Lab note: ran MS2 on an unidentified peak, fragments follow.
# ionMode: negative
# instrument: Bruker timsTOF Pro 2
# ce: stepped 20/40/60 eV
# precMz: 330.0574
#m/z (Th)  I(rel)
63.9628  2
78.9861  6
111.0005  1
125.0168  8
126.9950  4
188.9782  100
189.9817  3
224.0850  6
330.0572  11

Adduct [M-H]- -> M = 330.0574 + 1.0073 = 331.0647 Da
With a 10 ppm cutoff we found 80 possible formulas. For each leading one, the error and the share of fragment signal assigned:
C14H18ClNO4S +0.5 ppm, 100%
C9H15F2N3O6S -0.9 ppm, 100%
C13H18NO5PS +1.0 ppm, 100%
Explained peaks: C14H18ClNO4S ties C9H15F2N3O6S. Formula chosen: C14H18ClNO4S (+0.5 ppm, RDBE 6).
Explained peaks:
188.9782 C7H6ClO2S-, loss of C7H11NO2
78.9861 CH3O2S-, loss of C13H14ClNO2
Thus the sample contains 2-(4-chlorobenzenesulfonyl)-N-[1-(oxolan-2-yl)ethyl]acetamide (C14H18ClNO4S), drawn as CC(NC(=O)CS(=O)(=O)c1ccc(Cl)cc1)C1CCCO1.
Any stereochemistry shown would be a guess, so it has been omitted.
